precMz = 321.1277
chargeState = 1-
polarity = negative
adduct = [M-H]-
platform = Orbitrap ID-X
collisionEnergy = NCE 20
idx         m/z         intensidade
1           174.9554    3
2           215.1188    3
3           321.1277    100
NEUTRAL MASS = 322.1351
FORMULA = C16H22N2O3S
SMILES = CC(C)S(=O)(=O)Nc1ccc2c(c1)CN(C(=O)C1CC1)CC2
